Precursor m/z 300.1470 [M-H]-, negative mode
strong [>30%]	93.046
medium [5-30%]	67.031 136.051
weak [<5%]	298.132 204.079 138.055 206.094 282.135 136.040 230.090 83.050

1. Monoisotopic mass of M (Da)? 301.1539
2. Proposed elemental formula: C15H19N5O2
3. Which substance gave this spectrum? rac-N-[(1R,2R)-2-hydroxy-4-[(1H-pyrazol-1-yl)methyl]cyclopentyl]-3-methylpyridazine-4-carboxamide
4. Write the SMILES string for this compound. Cc1nnccc1C(=O)NC1CC(Cn2cccn2)CC1O
5. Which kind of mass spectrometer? Bruker timsTOF Pro 2
6. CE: 40 eV
7. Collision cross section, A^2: 174.1
